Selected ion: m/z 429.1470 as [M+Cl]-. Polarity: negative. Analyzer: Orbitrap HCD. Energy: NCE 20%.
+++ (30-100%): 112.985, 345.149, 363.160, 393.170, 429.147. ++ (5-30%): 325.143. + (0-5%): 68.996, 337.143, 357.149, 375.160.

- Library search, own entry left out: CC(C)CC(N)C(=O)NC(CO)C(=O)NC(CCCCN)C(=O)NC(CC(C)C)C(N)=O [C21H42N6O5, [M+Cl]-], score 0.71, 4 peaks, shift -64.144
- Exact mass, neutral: 394.1792
- Assigned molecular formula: C21H27FO6
- What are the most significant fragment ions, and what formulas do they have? 393.170 C21H26FO6-; 375.160 C21H24FO5-; 363.160 C20H24FO5-
- What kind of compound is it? Hydroxysteroids
- Structural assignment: CC12C=CC(=O)C=C1CCC1C3CC(O)C(O)(C(=O)CO)C3(C)CC(O)C12F
- Compound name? triamcinolone
